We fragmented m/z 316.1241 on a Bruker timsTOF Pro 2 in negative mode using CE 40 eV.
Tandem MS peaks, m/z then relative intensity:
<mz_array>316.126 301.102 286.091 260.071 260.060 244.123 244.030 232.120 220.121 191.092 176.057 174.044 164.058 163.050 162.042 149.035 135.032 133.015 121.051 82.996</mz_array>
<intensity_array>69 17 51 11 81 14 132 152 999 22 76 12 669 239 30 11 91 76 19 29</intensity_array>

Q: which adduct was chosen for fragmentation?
[M-H]-
Molecular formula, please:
C15H19N5OS
Identify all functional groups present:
aniline nitrogen, thiophene, pyrazole, pyrimidine
Candidate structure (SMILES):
c1(N(C)Cc2cccs2)nc2c(cnn2C(C)(C)C)c(=O)[nH]1
